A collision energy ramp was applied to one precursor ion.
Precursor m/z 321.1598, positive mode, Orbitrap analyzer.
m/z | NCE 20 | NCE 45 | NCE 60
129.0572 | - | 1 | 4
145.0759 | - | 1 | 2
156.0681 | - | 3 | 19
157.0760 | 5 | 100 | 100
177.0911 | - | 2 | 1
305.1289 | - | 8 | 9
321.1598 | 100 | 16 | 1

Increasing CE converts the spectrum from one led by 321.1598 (C20H21N2O2+) to one led by 157.0760 (C10H9N2+).
- which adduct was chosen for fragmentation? [M+H]+
- Which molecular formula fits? C20H20N2O2
- Elucidated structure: COc1cc2c(cc1OC)CN(c1ccnc3ccccc13)CC2
